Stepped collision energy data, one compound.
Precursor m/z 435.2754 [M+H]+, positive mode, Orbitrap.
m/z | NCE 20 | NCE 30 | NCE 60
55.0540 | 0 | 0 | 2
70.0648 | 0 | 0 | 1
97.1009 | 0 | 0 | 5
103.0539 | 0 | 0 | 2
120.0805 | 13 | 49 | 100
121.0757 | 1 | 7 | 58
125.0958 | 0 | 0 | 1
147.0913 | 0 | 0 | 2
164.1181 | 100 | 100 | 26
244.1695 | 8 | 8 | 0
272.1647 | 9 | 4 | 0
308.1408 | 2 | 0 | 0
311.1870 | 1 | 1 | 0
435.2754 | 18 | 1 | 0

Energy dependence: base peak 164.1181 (C9H14N3+) at low CE -> 120.0805 (C8H10N+) at high CE.
Peak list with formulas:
164.1181 C9H14N3+; 121.0757 C7H9N2+; 120.0805 C8H10N+
State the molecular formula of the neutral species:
C26H34N4O2
Translate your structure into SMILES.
N1(C(=O)C(Cc2ccccc2)NC(=O)CC2CCCCC2)CCN(c2ccccn2)CC1
What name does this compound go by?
2-CYCLOHEXYL-N-{1-OXO-3-PHENYL-1-[4-(PYRIDIN-2-YL)PIPERAZIN-1-YL]PROPAN-2-YL}ACETAMIDE
